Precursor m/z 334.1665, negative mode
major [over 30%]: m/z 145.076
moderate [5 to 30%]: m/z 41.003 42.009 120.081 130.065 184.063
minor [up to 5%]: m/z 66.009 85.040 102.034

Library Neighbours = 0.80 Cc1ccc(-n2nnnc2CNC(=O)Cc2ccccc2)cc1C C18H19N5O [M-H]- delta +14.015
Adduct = [M-H]-
Formula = C19H21N5O
Smiles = Cc1ccc(Nc2n[nH]nc2C(=O)N(C)Cc2ccccc2)cc1C
Name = N-benzyl-5-((3,4-dimethylphenyl)amino)-N-methyl-1H-1,2,3-triazole-4-carboxamide
Instrument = Orbitrap ID-X
Collision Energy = 60% (normalized)
